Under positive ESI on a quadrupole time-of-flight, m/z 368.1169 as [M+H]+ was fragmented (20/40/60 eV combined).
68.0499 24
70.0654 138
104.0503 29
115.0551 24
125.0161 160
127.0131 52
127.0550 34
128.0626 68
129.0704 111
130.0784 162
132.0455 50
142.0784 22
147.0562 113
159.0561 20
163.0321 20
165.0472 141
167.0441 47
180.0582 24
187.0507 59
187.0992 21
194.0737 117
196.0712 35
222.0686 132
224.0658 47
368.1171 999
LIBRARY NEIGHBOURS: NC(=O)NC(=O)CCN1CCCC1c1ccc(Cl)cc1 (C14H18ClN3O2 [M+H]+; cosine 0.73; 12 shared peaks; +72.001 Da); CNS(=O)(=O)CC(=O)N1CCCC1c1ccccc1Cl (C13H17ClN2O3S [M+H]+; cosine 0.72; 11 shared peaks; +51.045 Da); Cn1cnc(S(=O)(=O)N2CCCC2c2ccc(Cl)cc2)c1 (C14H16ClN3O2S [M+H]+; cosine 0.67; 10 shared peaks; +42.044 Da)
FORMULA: C20H18ClN3O2
DIAGNOSTIC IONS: 125.0161 = chlorobenzyl, 70.0654 = pyrrolinium (proline/pyrrolidine immonium)
SMILES: O=C(Cn1ncc(=O)c2ccccc21)N1CCCC1c1cccc(Cl)c1
